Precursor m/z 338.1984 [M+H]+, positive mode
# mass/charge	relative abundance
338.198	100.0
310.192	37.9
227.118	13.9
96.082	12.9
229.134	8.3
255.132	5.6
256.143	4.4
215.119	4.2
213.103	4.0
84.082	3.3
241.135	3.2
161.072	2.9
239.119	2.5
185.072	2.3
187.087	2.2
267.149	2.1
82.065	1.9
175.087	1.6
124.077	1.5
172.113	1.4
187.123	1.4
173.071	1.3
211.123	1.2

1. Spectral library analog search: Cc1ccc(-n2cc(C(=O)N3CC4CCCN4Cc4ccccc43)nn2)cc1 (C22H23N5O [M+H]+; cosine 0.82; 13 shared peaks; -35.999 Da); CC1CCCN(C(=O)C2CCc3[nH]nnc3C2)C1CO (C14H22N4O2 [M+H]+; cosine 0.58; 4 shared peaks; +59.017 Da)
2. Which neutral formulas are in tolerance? C19H23N5O (+2.6 ppm), C11H24F5N5O (+3.0 ppm), C15H31NO5S (-3.5 ppm), C13H25F2N5O3 (-4.2 ppm), C16H27N5OS (-7.4 ppm); 22 CHNOPSFCl formulas within 10 ppm
3. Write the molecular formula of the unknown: C19H23N5O
4. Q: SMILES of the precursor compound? O=C(c1cn(CC2CC2)nn1)N1CC2CCCN2Cc2ccccc21
5. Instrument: Bruker timsTOF Pro 2
6. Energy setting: 20 eV
7. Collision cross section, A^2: 181.7
